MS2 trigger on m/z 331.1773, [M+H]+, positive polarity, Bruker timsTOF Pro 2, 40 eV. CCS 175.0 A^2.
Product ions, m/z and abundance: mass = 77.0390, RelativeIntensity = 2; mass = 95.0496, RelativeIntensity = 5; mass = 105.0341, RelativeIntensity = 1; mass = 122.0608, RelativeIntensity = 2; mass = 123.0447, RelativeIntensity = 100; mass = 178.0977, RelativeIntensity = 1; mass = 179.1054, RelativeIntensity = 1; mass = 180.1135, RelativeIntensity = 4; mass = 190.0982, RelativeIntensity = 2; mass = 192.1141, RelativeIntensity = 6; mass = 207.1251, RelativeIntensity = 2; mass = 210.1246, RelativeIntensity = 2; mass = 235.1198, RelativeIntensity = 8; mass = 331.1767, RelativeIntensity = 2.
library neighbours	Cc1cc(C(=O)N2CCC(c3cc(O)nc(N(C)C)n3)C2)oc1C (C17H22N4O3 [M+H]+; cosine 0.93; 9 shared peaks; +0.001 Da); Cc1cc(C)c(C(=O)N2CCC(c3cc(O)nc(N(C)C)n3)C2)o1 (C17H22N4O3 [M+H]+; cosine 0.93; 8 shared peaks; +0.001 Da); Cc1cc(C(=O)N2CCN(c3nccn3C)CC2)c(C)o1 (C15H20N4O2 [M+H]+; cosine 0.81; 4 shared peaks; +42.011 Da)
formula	C17H22N4O3
fragments	235.1198 C11H15N4O2+, 192.1141 C10H14N3O+, 123.0447 C7H7O2+
groups	amide; pyrrolidine; furan; pyrimidine
smiles	CCc1ccoc1C(=O)N1CCC(c2cc(O)nc(N(C)C)n2)C1
